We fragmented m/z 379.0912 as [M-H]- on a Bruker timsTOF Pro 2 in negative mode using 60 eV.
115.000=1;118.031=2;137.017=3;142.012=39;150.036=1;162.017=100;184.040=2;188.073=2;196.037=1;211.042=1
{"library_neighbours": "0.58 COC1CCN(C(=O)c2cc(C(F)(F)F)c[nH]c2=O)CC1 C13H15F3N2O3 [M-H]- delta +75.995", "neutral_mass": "380.0984", "formula": "C18H15F3N2O4", "smiles": "O=C(O)C1CCCN1C(=O)c1ccc(Oc2ccc(C(F)(F)F)cn2)cc1"}
